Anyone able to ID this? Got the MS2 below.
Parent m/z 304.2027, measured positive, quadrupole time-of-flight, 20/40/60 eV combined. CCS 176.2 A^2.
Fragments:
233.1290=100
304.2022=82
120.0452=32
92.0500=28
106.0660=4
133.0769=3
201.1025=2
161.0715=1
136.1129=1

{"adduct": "[M+H]+", "formula": "C17H25N3O2", "groups": "amide; methoxy; tertiary amine; pyridine; pyrrolidine", "smiles": "COC1CC(CN2CCCC2)N(C(=O)c2cncc(C)c2)C1"}
